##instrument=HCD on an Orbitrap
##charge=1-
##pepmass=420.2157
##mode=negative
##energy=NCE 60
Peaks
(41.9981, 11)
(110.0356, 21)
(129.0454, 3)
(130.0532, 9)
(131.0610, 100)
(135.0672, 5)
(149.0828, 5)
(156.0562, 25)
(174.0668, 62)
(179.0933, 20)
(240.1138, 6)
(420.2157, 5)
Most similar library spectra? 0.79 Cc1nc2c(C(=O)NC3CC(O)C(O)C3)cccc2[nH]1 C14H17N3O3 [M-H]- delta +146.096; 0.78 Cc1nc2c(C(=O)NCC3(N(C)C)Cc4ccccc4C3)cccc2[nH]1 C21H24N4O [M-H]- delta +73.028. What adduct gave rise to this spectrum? [M-H]-. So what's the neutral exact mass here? 421.2226. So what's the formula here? C22H27N7O2. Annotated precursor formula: C22H26N7O2-. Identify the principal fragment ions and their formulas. 240.1138 C14H14N3O-; 179.0933 C8H11N4O-; 174.0668 C9H8N3O-; 156.0562 C9H6N3-; 149.0828 C7H9N4-; 131.0610 C8H7N2-; 130.0532 C8H6N2-; 41.9981 CNO-. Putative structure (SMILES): Cc1nc2c(C(=O)NC3CCCN(c4cc(N5CCOCC5)ncn4)C3)cccc2[nH]1.
